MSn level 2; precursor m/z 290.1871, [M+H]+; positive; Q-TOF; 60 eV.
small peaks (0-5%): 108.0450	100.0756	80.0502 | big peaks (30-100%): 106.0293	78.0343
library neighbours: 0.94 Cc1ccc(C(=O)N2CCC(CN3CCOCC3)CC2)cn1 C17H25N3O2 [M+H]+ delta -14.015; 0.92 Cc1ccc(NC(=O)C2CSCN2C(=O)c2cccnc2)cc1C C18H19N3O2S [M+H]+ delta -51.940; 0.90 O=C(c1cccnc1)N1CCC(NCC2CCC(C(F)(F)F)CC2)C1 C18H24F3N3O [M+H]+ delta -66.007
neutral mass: 289.1790
candidate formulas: C9H23N9S (+0.4 ppm), C16H23N3O2 (+2.8 ppm), C14H28NO3P (-3.0 ppm), C9H20FN9O (+8.1 ppm), C11H21F2N7 (-9.8 ppm); 10 CHNOPSFCl formulas within 10 ppm
formula: C16H23N3O2
fragments: 106.0293 C6H4NO+; 78.0343 C5H4N+
smiles: O=C(c1cccnc1)N1CCC(CN2CCOCC2)CC1
